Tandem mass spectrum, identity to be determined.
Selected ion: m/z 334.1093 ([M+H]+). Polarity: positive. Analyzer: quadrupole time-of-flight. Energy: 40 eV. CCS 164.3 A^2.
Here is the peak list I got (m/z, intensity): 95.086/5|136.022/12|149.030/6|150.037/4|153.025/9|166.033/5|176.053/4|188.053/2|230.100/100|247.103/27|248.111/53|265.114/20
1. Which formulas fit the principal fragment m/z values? 265.114 C14H19NO2S+, 248.111 C14H18NOS+, 230.100 C14H16NS+, 166.033 C8H8NOS+, 153.025 C7H7NOS+, 149.030 C8H7NS+, 136.022 C7H6NS+, 95.086 C7H11+
2. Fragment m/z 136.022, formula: C7H6NS+
3. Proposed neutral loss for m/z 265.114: CF3
4. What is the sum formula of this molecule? C15H18F3NO2S
5. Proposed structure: O=S(c1ccccc1N1CC2CCC(O)CC2C1)C(F)(F)F
